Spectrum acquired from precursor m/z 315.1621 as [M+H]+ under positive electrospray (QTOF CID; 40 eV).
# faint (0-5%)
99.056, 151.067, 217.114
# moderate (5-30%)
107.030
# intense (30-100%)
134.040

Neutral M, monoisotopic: 314.1543. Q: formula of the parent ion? C17H20FN4O+. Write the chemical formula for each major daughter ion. 217.114 C13H14FN2+, 134.040 C8H5FN+, 107.030 C7H4F+. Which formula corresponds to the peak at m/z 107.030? C7H4F+. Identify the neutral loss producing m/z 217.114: C4H6N2O. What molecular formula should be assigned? C17H19FN4O. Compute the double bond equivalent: 10. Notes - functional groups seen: secondary amine; nitrile; benzene ring; pyrazole; aryl fluoride. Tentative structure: C1CCC(NCc2ccc(C#N)c(F)c2)C1Oc1cnn(C)c1. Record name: 2-fluoro-4-({[(1S,2R)-2-[(1-methyl-1H-pyrazol-4-yl)oxy]cyclopentyl]amino}methyl)benzonitrile.
